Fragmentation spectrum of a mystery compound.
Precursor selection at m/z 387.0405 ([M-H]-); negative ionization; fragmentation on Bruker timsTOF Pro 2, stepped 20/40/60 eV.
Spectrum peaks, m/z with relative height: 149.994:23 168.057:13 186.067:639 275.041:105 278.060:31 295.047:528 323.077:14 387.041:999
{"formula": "C14H14F2N4O3S2", "smiles": "Cc1cc(N2CCCS2(=O)=O)ccc1C(=O)Nc1nnc(C(F)F)s1"}
